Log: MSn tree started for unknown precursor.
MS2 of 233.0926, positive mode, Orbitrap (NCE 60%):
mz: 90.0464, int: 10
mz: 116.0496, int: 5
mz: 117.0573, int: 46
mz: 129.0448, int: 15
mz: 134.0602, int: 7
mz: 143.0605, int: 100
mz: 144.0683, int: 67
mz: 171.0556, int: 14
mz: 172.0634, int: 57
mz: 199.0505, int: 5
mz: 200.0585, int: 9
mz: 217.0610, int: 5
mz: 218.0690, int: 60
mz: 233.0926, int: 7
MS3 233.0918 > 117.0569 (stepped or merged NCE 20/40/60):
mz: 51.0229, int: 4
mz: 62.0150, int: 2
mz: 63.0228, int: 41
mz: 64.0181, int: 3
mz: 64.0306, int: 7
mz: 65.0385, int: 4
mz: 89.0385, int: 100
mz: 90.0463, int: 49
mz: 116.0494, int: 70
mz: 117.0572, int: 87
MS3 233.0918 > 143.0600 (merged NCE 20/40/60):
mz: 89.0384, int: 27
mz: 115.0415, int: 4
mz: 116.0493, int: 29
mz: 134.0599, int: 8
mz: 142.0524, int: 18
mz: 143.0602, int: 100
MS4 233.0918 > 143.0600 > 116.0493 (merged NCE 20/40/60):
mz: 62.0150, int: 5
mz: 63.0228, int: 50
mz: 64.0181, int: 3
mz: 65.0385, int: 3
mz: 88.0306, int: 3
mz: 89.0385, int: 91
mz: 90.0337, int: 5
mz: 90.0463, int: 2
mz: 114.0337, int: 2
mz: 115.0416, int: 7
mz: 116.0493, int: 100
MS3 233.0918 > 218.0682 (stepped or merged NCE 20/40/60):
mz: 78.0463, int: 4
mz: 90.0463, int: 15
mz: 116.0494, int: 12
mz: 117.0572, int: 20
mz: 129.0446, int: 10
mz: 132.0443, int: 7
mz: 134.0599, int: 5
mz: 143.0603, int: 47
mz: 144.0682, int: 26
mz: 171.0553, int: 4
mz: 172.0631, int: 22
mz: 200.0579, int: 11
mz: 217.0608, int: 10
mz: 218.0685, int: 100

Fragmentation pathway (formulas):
C12H13N2O3+ -(C3H6O3)-> C9H7N2+ -(CHN)-> C8H6N+
C12H13N2O3+ -(CH3)-> C11H10N2O3+
Q: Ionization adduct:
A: [M+H]+
Q: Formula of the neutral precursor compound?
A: C12H12N2O3
Q: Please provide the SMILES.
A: COc1ccc(C)cc1-n1cnc(C(=O)O)c1
